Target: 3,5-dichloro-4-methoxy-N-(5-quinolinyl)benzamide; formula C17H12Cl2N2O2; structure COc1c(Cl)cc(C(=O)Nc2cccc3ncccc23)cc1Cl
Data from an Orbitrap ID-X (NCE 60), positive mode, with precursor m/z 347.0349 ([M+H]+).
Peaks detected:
**big peaks (over 30%)** 144.0678 [C9H8N2+] 202.9659 [C8H5Cl2O2+]
**mid-size peaks (5 to 30%)** 146.0597
**small peaks (up to 5%)** 117.0570 139.0055 145.0756 [C9H9N2+] 171.0551 [C10H7N2O+] 332.0107 [C16H10Cl2N2O2+]
